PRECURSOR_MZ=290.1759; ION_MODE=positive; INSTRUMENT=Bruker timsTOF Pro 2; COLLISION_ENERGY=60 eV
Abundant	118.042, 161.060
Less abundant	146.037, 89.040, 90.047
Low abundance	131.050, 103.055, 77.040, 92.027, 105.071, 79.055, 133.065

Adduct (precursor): [M+H]+
Which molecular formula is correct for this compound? C17H23NO3
Which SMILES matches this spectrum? COc1ccc2oc(CN3CCCC(CCO)C3)cc2c1
